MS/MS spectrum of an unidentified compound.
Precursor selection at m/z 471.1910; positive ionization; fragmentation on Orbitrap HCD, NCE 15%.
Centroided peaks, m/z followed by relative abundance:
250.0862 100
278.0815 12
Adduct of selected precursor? [M+H]+. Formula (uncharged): C28H26N2O5. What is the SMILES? O=C(Nc1ccc(C(=O)OCCCC)cc1)C(Cc1ccccc1)N1C(=O)c2ccccc2C1=O.
